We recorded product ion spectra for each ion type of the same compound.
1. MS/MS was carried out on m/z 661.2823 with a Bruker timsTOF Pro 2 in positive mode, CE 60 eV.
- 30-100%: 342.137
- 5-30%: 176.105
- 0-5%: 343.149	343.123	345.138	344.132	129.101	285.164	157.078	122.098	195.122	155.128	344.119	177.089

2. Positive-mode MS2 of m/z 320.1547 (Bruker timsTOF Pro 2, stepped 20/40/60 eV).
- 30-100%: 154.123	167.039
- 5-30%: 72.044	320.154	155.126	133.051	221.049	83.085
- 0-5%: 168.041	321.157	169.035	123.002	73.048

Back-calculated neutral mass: 319.1465 from 661.2823 as [2M+Na]+, 319.1474 from 320.1547 as [M+H]+.
Question: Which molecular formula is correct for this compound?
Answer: C15H21N5OS
Question: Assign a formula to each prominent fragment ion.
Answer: from the [2M+Na]+ precursor, 342.137 C15H21N5NaOS+, 176.105 C9H15NNaO+
Question: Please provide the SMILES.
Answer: O=C(CCSc1ncnc2c1cnn2C)NC1CCCCC1
